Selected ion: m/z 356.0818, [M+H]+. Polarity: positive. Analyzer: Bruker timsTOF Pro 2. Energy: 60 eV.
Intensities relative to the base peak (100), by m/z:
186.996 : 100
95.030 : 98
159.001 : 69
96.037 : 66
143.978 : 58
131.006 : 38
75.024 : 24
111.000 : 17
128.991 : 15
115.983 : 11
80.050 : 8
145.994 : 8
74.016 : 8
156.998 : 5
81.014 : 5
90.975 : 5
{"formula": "C15H15ClFN3O4", "smiles": "COc1cc(Cl)c(F)c(C(=O)NC2COCC2Oc2cn[nH]c2)c1"}
